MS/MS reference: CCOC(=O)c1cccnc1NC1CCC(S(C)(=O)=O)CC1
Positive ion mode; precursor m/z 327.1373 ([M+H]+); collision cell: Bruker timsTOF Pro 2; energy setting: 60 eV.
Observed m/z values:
Mid-size peaks (5-30%):
79.0548 [C6H7+] 81.0705 [C6H9+] 145.0403 [C8H5N2O+] 147.0555 [C8H7N2O+] 159.0553 [C9H7N2O+] 183.0920 [C12H11N2+]
Big peaks (30-100%):
93.0452 [C5H5N2+] 121.0399 [C6H5N2O+]
CCS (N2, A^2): 175.3
